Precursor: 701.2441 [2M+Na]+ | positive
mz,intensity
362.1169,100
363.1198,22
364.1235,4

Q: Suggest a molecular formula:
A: C20H18FNO3
Q: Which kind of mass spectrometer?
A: Bruker timsTOF Pro 2
Q: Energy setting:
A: 20 eV
Q: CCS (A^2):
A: 256.0
